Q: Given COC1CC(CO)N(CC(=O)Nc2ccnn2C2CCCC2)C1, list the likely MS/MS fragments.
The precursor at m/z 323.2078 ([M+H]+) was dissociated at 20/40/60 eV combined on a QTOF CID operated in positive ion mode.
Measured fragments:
> (86.0606 | 6)
> (112.0764 | 6)
> (144.1029 | 100)
> (255.1461 | 9)
> (291.1829 | 3)
> (323.2081 | 86)
Collision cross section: 178.7
